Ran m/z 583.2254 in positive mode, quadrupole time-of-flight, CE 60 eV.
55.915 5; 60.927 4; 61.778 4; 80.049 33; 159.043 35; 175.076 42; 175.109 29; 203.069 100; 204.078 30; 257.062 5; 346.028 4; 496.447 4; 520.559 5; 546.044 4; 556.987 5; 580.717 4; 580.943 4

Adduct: [2M+H]+
Neutral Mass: 291.1107
Formula: C15H17NO5
Rdbe: 8
Smiles: CC(NC(=O)C1CC1c1ccc2c(c1)OCCO2)C(=O)O
